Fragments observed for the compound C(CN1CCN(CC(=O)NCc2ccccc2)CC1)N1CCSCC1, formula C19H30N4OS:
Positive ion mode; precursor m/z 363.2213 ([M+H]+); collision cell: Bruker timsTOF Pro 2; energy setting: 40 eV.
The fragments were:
strong (>30%): 112.0999 [C6H12N2+] 130.0691 [C6H12NS+] 260.1766 [C15H22N3O+]
medium (5-30%): 74.0059 [C2H4NS+] 97.0763 [C5H9N2+] 102.0375 [C4H8NS+] 109.0766 [C6H9N2+] 111.0920 [C6H11N2+] 125.1078 [C7H13N2+] 135.0446 231.1377 [C13H17N3O+]
Ion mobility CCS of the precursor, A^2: 189.1
